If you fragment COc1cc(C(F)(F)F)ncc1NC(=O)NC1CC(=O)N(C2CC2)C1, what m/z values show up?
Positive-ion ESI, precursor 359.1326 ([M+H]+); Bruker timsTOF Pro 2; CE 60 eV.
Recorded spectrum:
96.0815(32) = C6H10N+; 124.0765(10); 130.0344(26); 149.0350(19) = C7H5N2O2+; 156.0133(6) = C6H2F2N2O+; 158.0289(40) = C6H4F2N2O+; 173.0530(72); 178.0353(24) = C6H5F3N2O+; 184.0080(5) = C7H2F2N2O2+; 193.0588(10) = C7H8F3N2O+; 199.0322(100); 219.0380(19) = C8H6F3N2O2+
CCS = 181.7
